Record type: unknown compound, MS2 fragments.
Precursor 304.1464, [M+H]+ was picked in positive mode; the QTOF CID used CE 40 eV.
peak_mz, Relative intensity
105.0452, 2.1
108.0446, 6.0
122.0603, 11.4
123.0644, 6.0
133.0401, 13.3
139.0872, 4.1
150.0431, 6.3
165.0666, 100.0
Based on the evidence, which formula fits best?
C16H18FN3O2
Any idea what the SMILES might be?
COc1ccc(CNC(=O)NCCc2ccccc2F)cn1
Which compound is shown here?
1-[2-(2-fluorophenyl)ethyl]-3-[(6-methoxypyridin-3-yl)methyl]urea
